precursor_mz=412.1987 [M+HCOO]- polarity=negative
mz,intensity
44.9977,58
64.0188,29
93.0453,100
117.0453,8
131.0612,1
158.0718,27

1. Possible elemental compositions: C12H26F5N5O2 (-0.5 ppm), C20H25N5O2 (-0.9 ppm), C15H26ClN9 (+1.4 ppm), C15H28F3N5S (-3.4 ppm), C13H30FN7S2 (+4.6 ppm); 17 CHNOPSFCl formulas within 5 ppm
2. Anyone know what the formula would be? C20H25N5O2
3. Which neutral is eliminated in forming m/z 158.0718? C12H18N2O4
4. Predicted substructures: amide; pyridine; piperidine; pyrazole
5. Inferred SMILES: Cc1c(C(=O)NC2CCN(C(=O)C3CC3)CC2C)cnn1-c1ccncc1
6. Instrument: Orbitrap ID-X
7. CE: NCE 60%
